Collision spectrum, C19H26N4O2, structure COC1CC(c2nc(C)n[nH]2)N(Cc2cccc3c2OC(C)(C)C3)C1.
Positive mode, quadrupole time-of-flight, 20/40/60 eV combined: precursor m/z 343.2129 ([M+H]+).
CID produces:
91.0547 17 C7H7+
105.0705 4 C8H9+
119.0498 34 C8H7O+
133.1018 2 C10H13+
149.0827 2 C7H9N4+
161.0972 100 C11H13O+
181.1092 5 C8H13N4O+
343.2138 59 C19H27N4O2+
CCS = 180.1
